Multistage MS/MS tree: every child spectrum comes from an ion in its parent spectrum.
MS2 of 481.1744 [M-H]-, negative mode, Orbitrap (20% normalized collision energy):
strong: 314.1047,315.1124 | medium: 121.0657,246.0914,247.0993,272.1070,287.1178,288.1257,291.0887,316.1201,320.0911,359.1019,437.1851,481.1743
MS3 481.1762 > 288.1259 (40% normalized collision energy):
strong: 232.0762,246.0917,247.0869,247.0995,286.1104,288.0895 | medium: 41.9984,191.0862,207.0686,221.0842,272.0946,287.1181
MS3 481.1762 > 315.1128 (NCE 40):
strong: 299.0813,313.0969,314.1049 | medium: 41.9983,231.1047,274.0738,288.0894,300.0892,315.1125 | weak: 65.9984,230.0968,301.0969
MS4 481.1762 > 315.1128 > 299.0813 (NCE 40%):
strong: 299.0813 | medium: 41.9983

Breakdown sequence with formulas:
C29H25N2O5- -(C9H10O3)-> C20H15N2O2- -(CH4)-> C19H11N2O2-
FORMULA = C29H26N2O5
SMILES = Cc1noc(-c2ccc(-c3ccc(C4(C(=O)O)CC4)cc3)cc2)c1NC(=O)OC(C)c1ccccc1
